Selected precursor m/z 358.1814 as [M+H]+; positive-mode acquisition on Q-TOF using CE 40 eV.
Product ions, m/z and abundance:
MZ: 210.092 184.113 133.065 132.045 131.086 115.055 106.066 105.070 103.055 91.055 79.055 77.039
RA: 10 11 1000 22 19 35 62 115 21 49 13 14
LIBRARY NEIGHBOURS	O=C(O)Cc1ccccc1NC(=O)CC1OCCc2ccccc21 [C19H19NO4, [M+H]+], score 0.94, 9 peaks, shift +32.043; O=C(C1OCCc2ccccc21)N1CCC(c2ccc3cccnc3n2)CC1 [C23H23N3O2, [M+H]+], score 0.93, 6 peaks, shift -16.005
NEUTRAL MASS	357.1729
FORMULA	C24H23NO2
GROUPS	amide; benzene ring
SMILES	O=C(CC1OCCc2ccccc21)Nc1ccccc1Cc1ccccc1
